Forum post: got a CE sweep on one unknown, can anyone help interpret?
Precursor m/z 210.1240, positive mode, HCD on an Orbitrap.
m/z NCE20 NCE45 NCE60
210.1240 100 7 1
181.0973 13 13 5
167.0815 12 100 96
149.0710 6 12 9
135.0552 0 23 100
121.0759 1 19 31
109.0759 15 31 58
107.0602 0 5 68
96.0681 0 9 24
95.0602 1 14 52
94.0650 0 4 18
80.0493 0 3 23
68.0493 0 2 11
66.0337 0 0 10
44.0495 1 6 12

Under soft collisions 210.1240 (C10H16N3O2+) leads; under hard collisions 135.0552 (C7H7N2O+) leads.
What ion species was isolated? [M+H]+. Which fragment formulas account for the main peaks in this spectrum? 181.0973 C9H13N2O2+, 167.0815 C8H11N2O2+, 149.0710 C8H9N2O+, 135.0552 C7H7N2O+, 121.0759 C7H9N2+, 109.0759 C6H9N2+, 107.0602 C6H7N2+, 96.0681 C5H8N2+. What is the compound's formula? C10H15N3O2. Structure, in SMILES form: COC(=O)C1CNCC1c1cncn1C.
